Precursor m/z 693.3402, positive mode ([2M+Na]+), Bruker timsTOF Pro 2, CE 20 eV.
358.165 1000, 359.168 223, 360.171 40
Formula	C19H21N5O
Fragments	358.165 C19H21N5NaO+
